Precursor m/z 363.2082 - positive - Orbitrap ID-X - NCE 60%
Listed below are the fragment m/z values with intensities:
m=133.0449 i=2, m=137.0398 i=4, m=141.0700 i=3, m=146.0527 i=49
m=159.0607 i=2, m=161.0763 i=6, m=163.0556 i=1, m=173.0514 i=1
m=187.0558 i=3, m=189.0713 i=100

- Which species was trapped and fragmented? [M+H]+
- Monoisotopic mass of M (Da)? 362.2006
- Give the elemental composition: C20H27FN2O3
- Unsaturation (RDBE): 8
- Structure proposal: Cc1cc(F)ccc1-c1ccc(CNCC(C)(O)CN2CCOCC2)o1
- Name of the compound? 1-({[5-(4-fluoro-2-methylphenyl)furan-2-yl]methyl}amino)-2-methyl-3-(morpholin-4-yl)propan-2-ol
